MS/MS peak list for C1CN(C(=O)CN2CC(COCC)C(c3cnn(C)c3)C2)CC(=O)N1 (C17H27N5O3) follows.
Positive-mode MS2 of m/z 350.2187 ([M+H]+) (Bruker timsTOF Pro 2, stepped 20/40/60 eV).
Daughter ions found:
* mz[82.065]=0.05 <C5H8N+>
* mz[95.061]=0.39 <C5H7N2+>
* mz[121.077]=0.07 <C7H9N2+>
* mz[133.077]=0.10 <C8H9N2+>
* mz[135.093]=0.09 <C8H11N2+>
* mz[176.119]=0.13 <C10H14N3+>
* mz[222.161]=0.33 <C12H20N3O+>
* mz[350.219]=1.00 <C17H28N5O3+>
CCS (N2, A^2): 191.8
